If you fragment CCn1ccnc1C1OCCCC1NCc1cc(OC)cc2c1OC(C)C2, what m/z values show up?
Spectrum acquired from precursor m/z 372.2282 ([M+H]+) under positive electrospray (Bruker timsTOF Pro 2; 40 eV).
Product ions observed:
# intense, above 30% of base peak
177.092 149.096
# moderate, 5-30%
119.086 117.070 162.068
# faint, below 5%
121.065 91.054 134.073 159.081 144.057
CCS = 190.1
